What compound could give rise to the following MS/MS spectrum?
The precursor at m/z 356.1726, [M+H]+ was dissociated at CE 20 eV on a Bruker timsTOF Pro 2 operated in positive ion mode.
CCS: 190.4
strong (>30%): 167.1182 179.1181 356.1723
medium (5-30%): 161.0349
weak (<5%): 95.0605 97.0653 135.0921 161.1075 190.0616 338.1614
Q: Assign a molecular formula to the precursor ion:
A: C18H22N5O3+
Q: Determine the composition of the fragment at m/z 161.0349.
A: C8H5N2O2+
Q: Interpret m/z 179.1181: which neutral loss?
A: C8H7N3O2
Q: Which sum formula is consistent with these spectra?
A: C18H21N5O3
Q: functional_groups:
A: amide; pyridine; pyrazole
Q: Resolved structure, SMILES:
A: Cc1noc2ncc(C(=O)NCC3CCCOC3c3ccnn3C)cc12
